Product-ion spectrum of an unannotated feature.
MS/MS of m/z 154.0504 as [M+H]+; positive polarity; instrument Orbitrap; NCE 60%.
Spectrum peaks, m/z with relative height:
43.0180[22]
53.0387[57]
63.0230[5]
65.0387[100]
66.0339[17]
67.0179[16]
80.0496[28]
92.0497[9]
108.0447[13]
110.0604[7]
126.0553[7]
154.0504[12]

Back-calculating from [M+H]+, 154.0504 - 1.0073 yields a neutral mass of 153.0431 Da.
Entry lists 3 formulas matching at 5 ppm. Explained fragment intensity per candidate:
C7H7NO3 +3.5 ppm, 100%
C4H8FNO4 -4.0 ppm, 8%
C5H9F2NS +4.9 ppm, 20%
Only C7H7NO3 explains m/z 108.0447, assigning it to C6H6NO+; C5H9F2NS does not.
Top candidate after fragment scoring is C7H7NO3 at +3.5 ppm with RDBE 5.
Identify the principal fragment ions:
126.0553 C6H8NO2+, loss of carbon monoxide (CO)
110.0604 C6H8NO+, loss of carbon dioxide (CO2)
108.0447 C6H6NO+, loss of formic acid (or H2O + CO) (CH2O2)
92.0497 C6H6N+, loss of CH2O3
80.0496 C5H6N+, loss of C2H2O3
66.0339 C4H4N+, loss of C3H4O3
Substructure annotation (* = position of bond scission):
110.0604 *c1c[nH]c(=O)cc1C
108.0447 *c1c[nH]c(=O)cc1C
Everything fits Cc1cc(=O)[nH]cc1C(=O)O, a C7H7NO3 molecule.
Remember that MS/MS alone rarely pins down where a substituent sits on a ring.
